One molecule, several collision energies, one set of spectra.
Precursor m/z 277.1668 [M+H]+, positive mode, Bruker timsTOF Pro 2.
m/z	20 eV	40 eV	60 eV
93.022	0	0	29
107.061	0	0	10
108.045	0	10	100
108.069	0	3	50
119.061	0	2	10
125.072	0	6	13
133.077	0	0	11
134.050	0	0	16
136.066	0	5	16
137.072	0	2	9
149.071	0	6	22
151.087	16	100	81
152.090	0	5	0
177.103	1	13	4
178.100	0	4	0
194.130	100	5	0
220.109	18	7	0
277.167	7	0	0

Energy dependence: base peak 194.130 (C10H16N3O+) at low CE -> 108.045 (C6H6NO+) at high CE.
FRAGMENTS	220.109 C11H14N3O2+, 194.130 C10H16N3O+, 177.103 C10H13N2O+, 151.087 C8H11N2O+, 149.071 C8H9N2O+, 136.066 C7H8N2O+, 133.077 C8H9N2+, 125.072 C6H9N2O+
FORMULA	C14H20N4O2
SMILES	C=CCNC(=O)N1CCN(c2cc(OC)ccn2)CC1
